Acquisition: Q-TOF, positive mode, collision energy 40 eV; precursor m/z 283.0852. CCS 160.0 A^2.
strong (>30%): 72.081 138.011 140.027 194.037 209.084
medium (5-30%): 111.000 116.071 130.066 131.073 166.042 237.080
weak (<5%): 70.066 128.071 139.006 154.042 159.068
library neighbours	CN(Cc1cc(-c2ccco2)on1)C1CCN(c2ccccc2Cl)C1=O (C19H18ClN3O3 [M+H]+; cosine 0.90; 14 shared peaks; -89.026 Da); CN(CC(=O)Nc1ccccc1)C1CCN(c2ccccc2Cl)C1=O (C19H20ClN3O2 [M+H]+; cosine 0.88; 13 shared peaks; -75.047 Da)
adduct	[M+H]+
candidate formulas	C6H14F4N4O2S (+2.0 ppm), C13H15ClN2O3 (+2.8 ppm), C12H20Cl2O3 (-3.6 ppm), C11H19FO3S2 (+6.9 ppm), C13H18Cl2F2 (+9.1 ppm); 34 CHNOPSFCl formulas within 10 ppm
formula	C13H15ClN2O3
fragments	209.084 C11H14ClN2+; 194.037 C10H9ClNO+; 140.027 C7H7ClN+; 138.011 C7H5ClN+; 72.081 C4H10N+
diagnostic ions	70.066 = pyrrolinium (proline/pyrrolidine immonium)
name	2-{[1-(2-chlorophenyl)-2-oxopyrrolidin-3-yl](methyl)amino}acetic acid
smiles	CN(CC(=O)O)C1CCN(c2ccccc2Cl)C1=O
